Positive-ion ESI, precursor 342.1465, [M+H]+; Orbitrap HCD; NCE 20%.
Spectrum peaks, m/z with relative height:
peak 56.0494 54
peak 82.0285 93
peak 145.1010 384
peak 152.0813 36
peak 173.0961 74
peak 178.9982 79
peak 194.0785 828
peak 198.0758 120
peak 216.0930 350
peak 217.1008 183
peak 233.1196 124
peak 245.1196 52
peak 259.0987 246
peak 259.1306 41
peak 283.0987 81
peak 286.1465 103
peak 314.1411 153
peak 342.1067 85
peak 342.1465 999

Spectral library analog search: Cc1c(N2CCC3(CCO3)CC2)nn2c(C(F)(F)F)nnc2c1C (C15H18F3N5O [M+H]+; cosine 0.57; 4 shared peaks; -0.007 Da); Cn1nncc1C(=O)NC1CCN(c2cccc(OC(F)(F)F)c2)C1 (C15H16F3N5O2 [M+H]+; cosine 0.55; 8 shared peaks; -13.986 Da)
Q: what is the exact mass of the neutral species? 341.1400
Formulas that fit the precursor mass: C14H26F2NO2PS (+0.7 ppm), C19H15N7 (+1.0 ppm), C16H16FN7O (-2.4 ppm), C18H20ClN5 (-4.4 ppm); 28 CHNOPSFCl formulas within 5 ppm
Formula: C16H16FN7O
Formula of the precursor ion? C16H17FN7O+
Structure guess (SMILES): Cn1nncc1C(=O)NC1CCc2nnc(-c3ccc(F)cc3)n2C1
